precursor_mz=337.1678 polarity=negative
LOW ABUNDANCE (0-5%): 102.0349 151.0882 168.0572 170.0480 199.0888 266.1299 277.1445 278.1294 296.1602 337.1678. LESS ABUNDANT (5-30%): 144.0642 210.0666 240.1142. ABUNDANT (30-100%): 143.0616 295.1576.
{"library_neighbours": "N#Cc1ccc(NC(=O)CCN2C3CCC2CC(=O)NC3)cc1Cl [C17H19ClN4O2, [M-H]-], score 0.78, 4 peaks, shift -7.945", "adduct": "[M-H]-", "candidate_formulas": "C14H25F3N4S (-0.4 ppm), C19H22N4O2 (+2.4 ppm), C9H20F2N10O2 (+3.5 ppm), C14H28FN2O4P (-5.9 ppm); 38 CHNOPSFCl formulas within 10 ppm", "formula": "C19H22N4O2", "precursor_ion": "C19H21N4O2-", "fragments": "295.1576 C17H19N4O-, 210.0666 C12H8N3O-, 143.0616 C9H7N2-", "smiles": "CC(=O)N1CCCC1C1(NC(=O)c2cc(-c3ccccc3)[nH]n2)CC1", "instrument": "Bruker timsTOF Pro 2", "collision_energy": "40 eV", "ccs": "190.2"}
